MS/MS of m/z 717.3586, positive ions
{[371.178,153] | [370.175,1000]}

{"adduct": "[2M+Na]+", "neutral_mass": "347.1845", "formula": "C18H25N3O4", "fragments": "370.175 C18H25N3NaO4+", "smiles": "CC(C)(O)CN1CCN(C(=O)CCn2c(=O)oc3ccccc32)CC1", "instrument": "Bruker timsTOF Pro 2", "collision_energy": "60 eV", "ccs": "270.6"}
